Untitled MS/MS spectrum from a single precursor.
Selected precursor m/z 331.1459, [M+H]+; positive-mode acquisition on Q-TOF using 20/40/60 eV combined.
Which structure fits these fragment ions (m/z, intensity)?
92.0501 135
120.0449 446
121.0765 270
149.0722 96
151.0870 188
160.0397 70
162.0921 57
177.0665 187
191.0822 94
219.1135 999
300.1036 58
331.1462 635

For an [M+H]+ ion, the uncharged species has mass 331.1459 - 1.0073 = 330.1386 Da.
Accurate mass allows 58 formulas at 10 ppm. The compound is C18H19FN2O3 (+2.0 ppm, 10 rings plus double bonds).
Assigned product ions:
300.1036 C17H15FNO3+, loss of methylamine (CH5N)
160.0397 C9H6NO2+, loss of C9H14FNO
151.0870 C8H11N2O+, loss of C10H9FO2
121.0765 C7H9N2+, loss of C11H11FO3
120.0449 C7H6NO+, loss of C11H14FNO2
Proposed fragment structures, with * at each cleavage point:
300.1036 *C(=O)c1ccc(NC(=O)CCCOc2ccccc2F)cc1
160.0397 *CC(=O)Nc1ccc(C(*)=O)cc1
151.0870 *Nc1ccc(C(=O)NC)cc1
Formula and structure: C18H19FN2O3; N(C(=O)CCCOc1ccccc1F)c1ccc(C(=O)NC)cc1
